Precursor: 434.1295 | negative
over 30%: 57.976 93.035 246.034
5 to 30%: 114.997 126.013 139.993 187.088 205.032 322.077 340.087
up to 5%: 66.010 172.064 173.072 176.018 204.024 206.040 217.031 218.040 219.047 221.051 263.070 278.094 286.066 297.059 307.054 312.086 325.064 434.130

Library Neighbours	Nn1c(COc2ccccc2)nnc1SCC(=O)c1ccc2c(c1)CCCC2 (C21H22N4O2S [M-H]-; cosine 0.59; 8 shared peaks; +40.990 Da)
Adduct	[M-H]-
Neutral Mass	435.1365
Formula	C22H21N5O3S
Smiles	Cc1c(C(=O)CSc2n[nH]c(COc3ccccc3)n2)c(=O)n(-c2ccccc2)n1C
Instrument	Orbitrap ID-X
Collision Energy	30% (normalized)
